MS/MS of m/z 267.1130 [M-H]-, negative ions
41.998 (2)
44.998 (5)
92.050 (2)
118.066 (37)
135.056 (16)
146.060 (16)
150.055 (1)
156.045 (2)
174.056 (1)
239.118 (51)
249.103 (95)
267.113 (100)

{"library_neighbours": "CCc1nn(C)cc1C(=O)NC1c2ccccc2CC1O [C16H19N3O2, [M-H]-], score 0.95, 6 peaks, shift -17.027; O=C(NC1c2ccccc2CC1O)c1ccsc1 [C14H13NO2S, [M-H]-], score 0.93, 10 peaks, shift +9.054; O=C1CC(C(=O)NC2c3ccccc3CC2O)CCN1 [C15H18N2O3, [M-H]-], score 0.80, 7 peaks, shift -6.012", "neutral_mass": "268.1212", "candidate_formulas": "C8H20N4O4S (-0.9 ppm), C11H16F4N2O (+1.5 ppm), C9H13FN8O (+2.4 ppm), C16H16N2O2 (-3.4 ppm); 10 CHNOPSFCl formulas within 5 ppm", "formula": "C16H16N2O2", "smiles": "c1ccc2c(c1)C(NC(=O)c1ccc(C)nc1)C(O)C2", "instrument": "Orbitrap ID-X", "collision_energy": "NCE 20"}
